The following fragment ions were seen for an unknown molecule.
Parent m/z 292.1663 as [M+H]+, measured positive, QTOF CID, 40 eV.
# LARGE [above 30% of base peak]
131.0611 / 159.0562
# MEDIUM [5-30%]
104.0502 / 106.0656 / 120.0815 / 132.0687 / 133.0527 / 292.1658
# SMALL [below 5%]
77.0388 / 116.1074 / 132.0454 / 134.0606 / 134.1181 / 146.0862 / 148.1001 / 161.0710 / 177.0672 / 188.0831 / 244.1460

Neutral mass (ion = [M+H]+): 292.1663 - 1.0073 = 291.1590 Da.
Got 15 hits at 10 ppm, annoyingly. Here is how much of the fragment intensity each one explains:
C15H21N3O3 +2.5 ppm, 99%
C13H18FN7 -6.0 ppm, 46%
C9H22N7O2P +6.1 ppm, 25%
C8H18FN9O2 +7.8 ppm, 68%
m/z 244.1460 unexplained by C8H18FN9O2; explained by C15H21N3O3 as C14H18N3O+.
On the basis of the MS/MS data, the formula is C15H21N3O3 (+2.5 ppm; 7 rings and double bonds).
Which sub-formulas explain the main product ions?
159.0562 C9H7N2O+, loss of C6H15NO2
134.1181 C6H16NO2+, loss of C9H6N2O
132.0687 C8H8N2+, loss of C7H14NO3
131.0611 C8H7N2+, loss of C7H15NO3
116.1074 C6H14NO+, loss of C9H8N2O2
106.0656 C7H8N+, loss of C8H14N2O3
104.0502 C7H6N+, loss of C8H16N2O3
Likely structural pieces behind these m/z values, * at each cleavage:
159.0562 *C(=O)c1ccc2cncn2c1C
134.1181 *N(C)CC(C)(CO)CO
132.0687 *c1ccc2cncn2c1C
131.0611 *c1ccc2cncn2c1C
Final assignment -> N-[3-hydroxy-2-(hydroxymethyl)-2-methylpropyl]-N,5-dimethylimidazo[1,5-a]pyridine-6-carboxamide, C15H21N3O3, c12ccc(C(=O)N(C)CC(C)(CO)CO)c(C)n1cnc2
